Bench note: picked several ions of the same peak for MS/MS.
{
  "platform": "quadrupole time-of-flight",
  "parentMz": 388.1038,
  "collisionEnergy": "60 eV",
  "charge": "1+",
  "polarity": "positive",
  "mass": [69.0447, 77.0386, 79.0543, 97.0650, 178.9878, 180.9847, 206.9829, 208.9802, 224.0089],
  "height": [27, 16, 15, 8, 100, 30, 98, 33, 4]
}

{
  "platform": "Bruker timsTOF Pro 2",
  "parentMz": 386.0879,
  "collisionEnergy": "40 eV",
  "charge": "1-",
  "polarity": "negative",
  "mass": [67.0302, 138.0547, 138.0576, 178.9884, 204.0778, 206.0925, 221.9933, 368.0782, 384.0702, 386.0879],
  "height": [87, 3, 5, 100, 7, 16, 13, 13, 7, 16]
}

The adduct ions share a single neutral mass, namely 387.0965 from 388.1038 as [M+H]+, 387.0952 from 386.0879 as [M-H]-.
- Proposed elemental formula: C17H17ClF3N3O2
- Annotate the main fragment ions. from the [M-H]- precursor, 368.0782 C17H14ClF3N3O-; 206.0925 C10H12N3O2-; 178.9884 C7H3ClF3-; 138.0576 C7H8NO2-; 67.0302 C3H3N2-
- Translate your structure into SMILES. n1(CC2CC(O)C(NC(=O)c3cc(Cl)cc(C(F)(F)F)c3)C2)ccnc1
- Known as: rac-3-chloro-N-[(1R,2R)-2-hydroxy-4-[(1H-imidazol-1-yl)methyl]cyclopentyl]-5-(trifluoromethyl)benzamide
